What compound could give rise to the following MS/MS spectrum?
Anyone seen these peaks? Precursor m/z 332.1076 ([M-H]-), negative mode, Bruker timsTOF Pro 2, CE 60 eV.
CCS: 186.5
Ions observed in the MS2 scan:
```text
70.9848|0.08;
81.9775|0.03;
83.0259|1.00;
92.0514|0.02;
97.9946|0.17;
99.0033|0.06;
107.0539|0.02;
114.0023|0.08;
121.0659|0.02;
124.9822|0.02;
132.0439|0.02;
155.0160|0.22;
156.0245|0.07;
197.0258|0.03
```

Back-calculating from [M-H]-, 332.1076 + 1.0073 yields a neutral mass of 333.1149 Da.
Accurate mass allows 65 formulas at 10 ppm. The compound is C16H19N3O3S (+0.5 ppm, 9 rings plus double bonds).
My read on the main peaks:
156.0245 C5H6N3OS-, loss of C11H12O2
114.0023 C4H4NOS-, loss of C12H14N2O2
99.0033 C3H3N2S-, loss of C13H15NO3
97.9946 C3H2N2S-, loss of C13H16NO3
Formula C16H19N3O3S - structure CC(=O)Nc1nc(C(=O)N(C)Cc2ccc(C3CC3C)o2)cs1.
